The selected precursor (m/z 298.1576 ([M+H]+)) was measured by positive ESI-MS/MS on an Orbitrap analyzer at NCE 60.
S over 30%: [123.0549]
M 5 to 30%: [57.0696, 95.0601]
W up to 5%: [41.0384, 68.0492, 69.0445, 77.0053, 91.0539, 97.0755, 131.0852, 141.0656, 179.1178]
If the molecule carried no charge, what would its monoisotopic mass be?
297.1511
Precursor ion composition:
C14H24N3O2S+
Assigned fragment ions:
123.0549 C6H7N2O+, 95.0601 C5H7N2+, 68.0492 C4H6N+, 57.0696 C4H9+, 41.0384 C3H5+
m/z 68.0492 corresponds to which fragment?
C4H6N+
Is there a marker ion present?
57.0696 = butyl cation
What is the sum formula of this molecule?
C14H23N3O2S
Rings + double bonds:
5
Proposed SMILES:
CCc1c(C(=O)N2CC[S+]([O-])CC2)cnn1CC(C)C
